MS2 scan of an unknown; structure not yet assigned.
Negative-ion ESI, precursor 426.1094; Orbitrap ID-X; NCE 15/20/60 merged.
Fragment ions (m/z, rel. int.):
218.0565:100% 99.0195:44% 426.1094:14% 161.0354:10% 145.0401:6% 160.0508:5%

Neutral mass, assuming [M-H]-: 426.1094 + 1.0073 = 427.1167 Da.
114 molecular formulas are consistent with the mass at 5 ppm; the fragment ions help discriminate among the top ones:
C16H18F5N3O5 0.0 ppm, 100%
C24H17N3O5 -0.3 ppm, 100%
C14H15F2N9O5 +0.6 ppm, 100%
C16H21N5O7S +1.2 ppm, 100%
Candidate C24H17N3O5 preferred (-0.3 ppm, RDBE 18); candidates such as C16H18F5N3O5 achieve the same coverage only with more heteroatom kinds.
Here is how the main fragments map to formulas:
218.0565 C10H8N3O3-, loss of C14H8O2
160.0508 C8H6N3O-, loss of C16H10O4
145.0401 C8H5N2O-, loss of C16H11NO4
Fragment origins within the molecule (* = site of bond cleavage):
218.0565 *OCC(=O)Nc1nnc(-c2ccccc2)o1
160.0508 *Nc1nnc(-c2ccccc2)o1
145.0401 *c1nnc(-c2ccccc2)o1
Everything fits LtaS-IN-1, C24H17N3O5, SMILES O=C(COC(=O)Cc1coc2ccc3ccccc3c12)Nc1nnc(-c2ccccc2)o1.
